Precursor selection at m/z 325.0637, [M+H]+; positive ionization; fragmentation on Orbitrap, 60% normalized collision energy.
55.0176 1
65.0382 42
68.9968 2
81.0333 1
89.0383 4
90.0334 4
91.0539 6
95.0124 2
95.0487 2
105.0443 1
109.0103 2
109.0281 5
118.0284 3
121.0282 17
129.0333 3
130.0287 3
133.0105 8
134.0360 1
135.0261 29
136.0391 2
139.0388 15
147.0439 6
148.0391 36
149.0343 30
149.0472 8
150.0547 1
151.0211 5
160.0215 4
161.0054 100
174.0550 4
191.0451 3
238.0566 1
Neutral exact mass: 324.0569. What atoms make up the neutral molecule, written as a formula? C17H12N2O3S. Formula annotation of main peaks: 161.0054 C9H5OS+; 149.0343 C7H5N2O2+; 148.0391 C8H6NO2+; 135.0261 C8H7S+; 65.0382 C5H5+. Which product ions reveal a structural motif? 91.0539 = benzyl/tropylium. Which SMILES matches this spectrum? O=C(NN=Cc1ccc2c(c1)OCO2)c1csc2ccccc12. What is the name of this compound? N'-(1,3-benzodioxol-5-ylmethylene)-1-benzothiophene-3-carbohydrazide.
